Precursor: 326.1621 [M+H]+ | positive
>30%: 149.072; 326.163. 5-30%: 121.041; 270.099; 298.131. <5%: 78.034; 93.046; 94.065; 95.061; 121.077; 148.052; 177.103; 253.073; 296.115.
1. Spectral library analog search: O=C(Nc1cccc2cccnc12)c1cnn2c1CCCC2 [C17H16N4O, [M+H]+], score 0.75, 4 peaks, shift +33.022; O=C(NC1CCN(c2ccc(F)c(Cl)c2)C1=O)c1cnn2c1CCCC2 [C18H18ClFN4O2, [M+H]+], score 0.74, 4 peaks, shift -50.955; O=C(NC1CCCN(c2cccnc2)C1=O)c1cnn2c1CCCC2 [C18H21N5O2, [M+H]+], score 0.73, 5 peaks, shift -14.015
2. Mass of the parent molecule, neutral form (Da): 325.1539
3. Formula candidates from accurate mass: C16H24ClN3O2 (-2.7 ppm), C17H19N5O2 (+2.9 ppm), C13H27NO6S (-3.3 ppm), C15H29Cl2NO2 (-8.3 ppm), C14H20F5N3 (-9.0 ppm); 30 CHNOPSFCl formulas within 10 ppm
4. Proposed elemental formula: C17H19N5O2
5. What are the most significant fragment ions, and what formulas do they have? 298.131 C15H16N5O2+, 270.099 C13H12N5O2+, 149.072 C8H9N2O+, 121.041 C6H5N2O+, 93.046 C5H5N2+
6. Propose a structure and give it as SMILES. CCN(CC)c1ccc(C(=O)Nc2ccc3[nH]c(=O)[nH]c3c2)cn1
7. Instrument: Bruker timsTOF Pro 2
8. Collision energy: stepped 20/40/60 eV
9. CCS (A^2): 188.8
